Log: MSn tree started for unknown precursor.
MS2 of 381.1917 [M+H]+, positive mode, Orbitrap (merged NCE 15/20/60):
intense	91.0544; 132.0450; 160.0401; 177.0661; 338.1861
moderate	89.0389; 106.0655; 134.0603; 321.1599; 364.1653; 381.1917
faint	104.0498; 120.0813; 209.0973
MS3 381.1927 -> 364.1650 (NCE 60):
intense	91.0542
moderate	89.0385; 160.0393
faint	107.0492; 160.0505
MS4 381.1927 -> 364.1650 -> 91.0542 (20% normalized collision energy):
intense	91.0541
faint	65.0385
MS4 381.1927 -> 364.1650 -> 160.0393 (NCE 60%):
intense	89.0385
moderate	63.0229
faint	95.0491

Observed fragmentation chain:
C21H25N4O3+ -(H3N)-> C21H22N3O3+ -(C14H15N3O3)-> C7H7+
C21H25N4O3+ -(H3N)-> C21H22N3O3+ -(C12H16N2O)-> C9H6NO2+
{"formula": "C21H24N4O3", "smiles": "NC(=O)NCc1ccc(C(=O)NCC2CC(=O)N(Cc3ccccc3)C2)cc1"}
